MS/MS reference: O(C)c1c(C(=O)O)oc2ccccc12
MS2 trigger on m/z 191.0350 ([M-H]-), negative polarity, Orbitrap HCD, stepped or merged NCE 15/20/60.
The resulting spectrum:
strong (>30%): 147.045 [C9H7O2-]
medium (5-30%): 44.998 [CHO2-] 117.034 [C8H5O-] 132.021 [C8H4O2-] 191.035 [C10H7O4-]
